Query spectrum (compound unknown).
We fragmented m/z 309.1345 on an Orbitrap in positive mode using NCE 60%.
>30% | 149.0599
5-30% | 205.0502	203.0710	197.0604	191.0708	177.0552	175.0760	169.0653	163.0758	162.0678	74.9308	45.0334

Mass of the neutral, [M+H]+ basis: 309.1345 - 1.0073 = 308.1272 Da
5 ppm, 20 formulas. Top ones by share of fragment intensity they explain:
C17H16N4O2 -0.3 ppm, 70%
C16H20O6 +4.0 ppm, 89%
C14H17FN4O3 -4.0 ppm, 84%
C16H20O6 accounts for the largest share of fragment intensity and is selected (+4.0 ppm, RDBE 7).
Fragment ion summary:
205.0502 C11H9O4+, loss of C5H12O2
203.0710 C12H11O3+, loss of C4H10O3
197.0604 C13H9O2+, loss of C3H12O4
191.0708 C11H11O3+, loss of C5H10O3
177.0552 C10H9O3+, loss of C6H12O3
163.0758 C10H11O2+, loss of C6H10O4
149.0599 C9H9O2+, loss of C7H12O4
With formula C16H20O6, the structure that explains the spectrum is COc1cc(OC)c2c(=O)oc(CC(O)CC(C)O)cc2c1.
